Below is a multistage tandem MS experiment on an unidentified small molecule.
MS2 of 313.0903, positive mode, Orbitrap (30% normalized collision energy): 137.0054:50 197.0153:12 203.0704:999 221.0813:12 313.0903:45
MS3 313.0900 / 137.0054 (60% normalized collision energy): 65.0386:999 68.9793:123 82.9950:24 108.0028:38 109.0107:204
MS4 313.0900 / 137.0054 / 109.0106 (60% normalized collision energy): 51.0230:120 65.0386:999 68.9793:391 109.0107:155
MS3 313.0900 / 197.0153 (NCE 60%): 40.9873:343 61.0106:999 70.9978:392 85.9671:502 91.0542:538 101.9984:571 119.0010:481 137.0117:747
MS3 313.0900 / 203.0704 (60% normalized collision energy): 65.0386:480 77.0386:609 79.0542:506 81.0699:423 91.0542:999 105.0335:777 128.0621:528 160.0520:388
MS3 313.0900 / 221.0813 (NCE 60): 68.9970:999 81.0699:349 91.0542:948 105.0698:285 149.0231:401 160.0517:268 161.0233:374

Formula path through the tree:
C18H17O3S+, minus C11H12O2 gives C7H5OS+, minus CO gives C6H5S+
C18H17O3S+, minus C6H6S gives C12H11O3+
ADDUCT	[M+H]+
FORMULA	C18H16O3S
SMILES	CC1(C)C=Cc2c(ccc(C(=O)C=Cc3cccs3)c2O)O1
NAME	SYP-5
